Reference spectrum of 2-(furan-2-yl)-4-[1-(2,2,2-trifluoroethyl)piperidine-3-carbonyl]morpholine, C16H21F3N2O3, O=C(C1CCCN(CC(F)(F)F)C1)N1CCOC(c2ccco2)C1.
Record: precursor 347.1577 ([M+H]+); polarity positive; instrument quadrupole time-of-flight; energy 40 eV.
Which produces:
110.0221 (3.0) (C3H3F3N+), 126.0534 (6.2) (C4H7F3N+), 138.0533 (9.9) (C5H7F3N+), 154.0873 (6.1), 166.0847 (100.0) (C7H11F3N+), 194.0798 (4.3) (C8H11F3NO+)
Collision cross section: 174.2
